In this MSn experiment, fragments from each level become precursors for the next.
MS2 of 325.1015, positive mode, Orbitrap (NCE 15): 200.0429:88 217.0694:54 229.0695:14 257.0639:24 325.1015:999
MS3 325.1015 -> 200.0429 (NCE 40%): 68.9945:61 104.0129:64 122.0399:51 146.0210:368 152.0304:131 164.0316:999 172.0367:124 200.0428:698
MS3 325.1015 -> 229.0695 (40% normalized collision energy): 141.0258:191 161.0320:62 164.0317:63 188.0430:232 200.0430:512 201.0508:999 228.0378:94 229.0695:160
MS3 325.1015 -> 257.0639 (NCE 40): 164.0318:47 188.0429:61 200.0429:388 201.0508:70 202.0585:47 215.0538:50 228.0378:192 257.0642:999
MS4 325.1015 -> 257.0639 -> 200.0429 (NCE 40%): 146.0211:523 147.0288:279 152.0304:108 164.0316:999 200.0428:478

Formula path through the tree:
C13H12F3N6O+ -(C5H7N3O)-> C8H5F3N3+
C13H12F3N6O+ -(C4H4N2O)-> C9H8F3N4+
Ion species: [M+H]+
What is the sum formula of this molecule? C13H11F3N6O
2D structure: O=C(Cn1ccnc1)NCc1nnc2cc(C(F)(F)F)ccn12
